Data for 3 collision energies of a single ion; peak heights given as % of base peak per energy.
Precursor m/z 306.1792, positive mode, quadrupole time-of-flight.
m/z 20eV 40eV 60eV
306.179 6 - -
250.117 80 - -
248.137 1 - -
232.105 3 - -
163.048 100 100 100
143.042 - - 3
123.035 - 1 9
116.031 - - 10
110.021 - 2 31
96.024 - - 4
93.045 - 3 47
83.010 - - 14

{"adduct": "[M+H]+", "fragments": "250.117 C10H15F3N3O+; 163.048 C6H6F3N2+; 116.031 C5H4F2N+; 93.045 C5H5N2+; 83.010 C2H2F3+", "formula": "C14H22F3N3O", "smiles": "CC1(C)CC(NCc2cnn(CC(F)(F)F)c2)C(C)(C)O1"}
